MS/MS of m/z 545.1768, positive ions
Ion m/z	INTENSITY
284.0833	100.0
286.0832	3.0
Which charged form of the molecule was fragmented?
[2M+Na]+
Molecular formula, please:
C13H15N3OS
Elemental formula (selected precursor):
C26H30N6NaO2S2+
Instrument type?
Bruker timsTOF Pro 2
Which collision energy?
20 eV
CCS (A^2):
250.1
